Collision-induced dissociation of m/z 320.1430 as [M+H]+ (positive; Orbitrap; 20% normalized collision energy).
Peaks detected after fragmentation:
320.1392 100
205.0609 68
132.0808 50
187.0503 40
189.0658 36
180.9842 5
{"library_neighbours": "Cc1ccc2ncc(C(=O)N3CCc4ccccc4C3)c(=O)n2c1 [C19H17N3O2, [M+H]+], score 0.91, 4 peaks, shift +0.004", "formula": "C16H21N3O2S", "rdbe": "8"}
